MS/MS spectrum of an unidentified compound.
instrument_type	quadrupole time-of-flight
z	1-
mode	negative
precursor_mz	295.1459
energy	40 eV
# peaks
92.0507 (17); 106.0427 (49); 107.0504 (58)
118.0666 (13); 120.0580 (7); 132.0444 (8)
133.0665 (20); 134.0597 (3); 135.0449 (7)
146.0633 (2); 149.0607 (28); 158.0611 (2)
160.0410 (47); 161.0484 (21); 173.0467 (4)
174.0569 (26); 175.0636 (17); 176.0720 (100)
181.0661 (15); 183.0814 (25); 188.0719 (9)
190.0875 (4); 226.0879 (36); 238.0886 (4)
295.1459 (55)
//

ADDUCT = [M-H]-
NEUTRAL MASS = 296.1525
FRAGMENTS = 176.0720 C10H10NO2-, 107.0504 C7H7O-, 106.0427 C7H6O-
FORMULA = C18H20N2O2
RDBE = 10
GROUPS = amide; phenol; aniline nitrogen; benzene ring; piperazine
SMILES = N1(c2ccccc2)CCN(C(=O)c2cc(C)cc(O)c2)CC1
